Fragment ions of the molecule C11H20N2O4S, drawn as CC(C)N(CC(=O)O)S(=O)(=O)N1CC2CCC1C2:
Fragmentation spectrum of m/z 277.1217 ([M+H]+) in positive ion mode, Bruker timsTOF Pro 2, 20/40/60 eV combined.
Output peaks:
68.050 ; intensité 25
72.081 ; intensité 76
77.039 ; intensité 15
79.055 ; intensité 37
81.070 ; intensité 58
96.081 ; intensité 79
109.991 ; intensité 30
160.043 ; intensité 45
207.080 ; intensité 24
231.117 ; intensité 18
235.075 ; intensité 100
277.122 ; intensité 95
Ion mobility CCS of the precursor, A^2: 152.6
